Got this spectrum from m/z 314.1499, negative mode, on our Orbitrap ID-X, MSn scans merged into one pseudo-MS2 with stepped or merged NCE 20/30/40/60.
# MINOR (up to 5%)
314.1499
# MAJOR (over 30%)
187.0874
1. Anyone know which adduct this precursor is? [M-H]-
2. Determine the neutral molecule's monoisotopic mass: 315.1583
3. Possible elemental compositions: C11H22N7O2P (-0.3 ppm), C9H25N5O5S (-1.5 ppm), C11H26ClN3O5 (+3.4 ppm), C17H21N3O3 (-3.5 ppm), C8H23FN7O3P (-3.9 ppm); 17 CHNOPSFCl formulas within 5 ppm
4. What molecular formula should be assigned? C17H21N3O3
5. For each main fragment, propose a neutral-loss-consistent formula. 187.0874 C11H11N2O-
6. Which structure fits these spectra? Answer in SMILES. O=C(NCC1CCCO1)Nc1cc2c3c(c1)CCN3C(=O)CC2
